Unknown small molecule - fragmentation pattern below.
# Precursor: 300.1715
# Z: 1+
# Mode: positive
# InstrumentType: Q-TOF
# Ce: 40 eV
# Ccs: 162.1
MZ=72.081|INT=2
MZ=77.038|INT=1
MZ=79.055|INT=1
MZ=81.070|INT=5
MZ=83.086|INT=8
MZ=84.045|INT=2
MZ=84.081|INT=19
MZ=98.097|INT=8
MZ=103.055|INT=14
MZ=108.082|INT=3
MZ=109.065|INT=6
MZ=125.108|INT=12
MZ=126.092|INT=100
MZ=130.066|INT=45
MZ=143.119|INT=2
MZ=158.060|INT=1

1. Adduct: [M+H]+
2. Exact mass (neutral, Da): 299.1634
3. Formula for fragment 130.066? C9H8N+
4. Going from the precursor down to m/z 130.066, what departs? C8H14N2O2
5. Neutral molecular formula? C17H21N3O2
6. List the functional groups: amide, lactam, nitrile, benzene ring
7. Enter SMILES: CC1(C)NC(=O)CCC1NC(=O)Cc1ccccc1CC#N
